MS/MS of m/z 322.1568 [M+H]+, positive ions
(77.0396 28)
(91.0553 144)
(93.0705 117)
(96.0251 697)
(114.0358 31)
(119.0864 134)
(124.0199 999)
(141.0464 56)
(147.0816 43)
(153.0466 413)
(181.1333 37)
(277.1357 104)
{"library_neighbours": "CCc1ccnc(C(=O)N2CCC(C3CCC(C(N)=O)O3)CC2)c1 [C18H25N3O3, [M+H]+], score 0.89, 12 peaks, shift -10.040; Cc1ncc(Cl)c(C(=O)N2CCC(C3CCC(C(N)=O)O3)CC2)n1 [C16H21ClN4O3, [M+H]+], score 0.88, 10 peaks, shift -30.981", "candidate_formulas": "C18H24ClNO2 (-0.1 ppm), C11H23F4N3OS (-0.8 ppm), C13H21F2N3O4 (-1.5 ppm), C16H20FN3O3 (+2.0 ppm), C11H18F3N7O (-9.2 ppm); 33 CHNOPSFCl formulas within 10 ppm", "formula": "C16H20FN3O3", "fragments": "277.1357 C15H18FN2O2+, 153.0466 C7H6FN2O+, 141.0464 C6H6FN2O+, 124.0199 C6H3FNO+, 96.0251 C5H3FN+", "smiles": "C1CC(C(N)=O)OC1C1CCN(C(=O)c2ccc(F)cn2)CC1", "name": "(2R,5S)-5-[1-(5-fluoropyridine-2-carbonyl)piperidin-4-yl]oxolane-2-carboxamide", "instrument": "Bruker timsTOF Pro 2", "collision_energy": "40 eV", "ccs": "167.5"}
